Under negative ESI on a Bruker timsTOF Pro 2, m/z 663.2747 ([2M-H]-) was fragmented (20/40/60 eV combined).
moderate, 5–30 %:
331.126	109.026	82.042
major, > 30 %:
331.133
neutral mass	332.1404
formula	C17H21ClN4O
smiles	Cc1n[nH]nc1C(=O)NC(c1cccc(Cl)c1)C1CCCCC1
